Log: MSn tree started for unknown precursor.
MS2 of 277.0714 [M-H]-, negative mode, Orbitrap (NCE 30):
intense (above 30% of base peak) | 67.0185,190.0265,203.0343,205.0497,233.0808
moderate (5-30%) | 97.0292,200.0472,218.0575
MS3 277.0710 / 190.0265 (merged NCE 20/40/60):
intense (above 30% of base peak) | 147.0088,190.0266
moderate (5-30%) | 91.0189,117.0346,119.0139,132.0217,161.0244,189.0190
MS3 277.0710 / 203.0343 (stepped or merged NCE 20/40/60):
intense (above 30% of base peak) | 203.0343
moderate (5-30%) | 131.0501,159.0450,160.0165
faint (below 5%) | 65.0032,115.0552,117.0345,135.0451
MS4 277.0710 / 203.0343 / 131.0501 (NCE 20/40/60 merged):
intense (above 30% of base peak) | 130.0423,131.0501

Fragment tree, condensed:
C14H13O6-, minus C4H7O2 gives C10H6O4-
C14H13O6-, minus C3H6O2 gives C11H7O4-, minus C2O3 gives C9H7O-
{"formula": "C14H14O6", "class": "Benzopyrans / 1-benzopyrans", "smiles": "c1(OC)cc(OC)c2c(=O)cc(CCC(=O)O)oc2c1"}
